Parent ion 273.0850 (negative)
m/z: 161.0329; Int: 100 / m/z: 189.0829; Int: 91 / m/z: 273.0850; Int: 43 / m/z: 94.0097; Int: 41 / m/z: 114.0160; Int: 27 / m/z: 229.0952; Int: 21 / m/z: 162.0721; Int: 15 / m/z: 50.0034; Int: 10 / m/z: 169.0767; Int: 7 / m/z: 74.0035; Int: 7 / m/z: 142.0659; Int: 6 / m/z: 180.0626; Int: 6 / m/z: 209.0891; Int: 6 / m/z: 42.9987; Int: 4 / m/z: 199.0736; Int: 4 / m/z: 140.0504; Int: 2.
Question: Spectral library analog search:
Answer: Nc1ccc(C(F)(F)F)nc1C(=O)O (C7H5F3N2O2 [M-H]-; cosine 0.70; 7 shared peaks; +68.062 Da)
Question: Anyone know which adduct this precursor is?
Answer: [M-H]-
Question: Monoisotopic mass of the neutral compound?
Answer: 274.0929
Question: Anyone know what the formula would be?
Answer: C12H13F3N2O2
Question: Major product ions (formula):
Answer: 229.0952 C11H12F3N2-, 209.0891 C11H11F2N2-, 189.0829 C11H10FN2-, 180.0626 C10H8F2N-, 169.0767 C11H9N2-, 161.0329 C6H4F3N2-, 142.0659 C10H8N-, 74.0035 C5N-
Question: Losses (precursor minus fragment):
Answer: CO2 (carbon dioxide) to 229.0952
Question: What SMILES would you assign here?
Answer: O=C(O)C1CCN(c2ccc(C(F)(F)F)cn2)CC1
Question: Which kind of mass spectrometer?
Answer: Orbitrap ID-X, MSn scans merged into one pseudo-MS2
Question: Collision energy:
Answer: NCE 20/30/40/60 merged
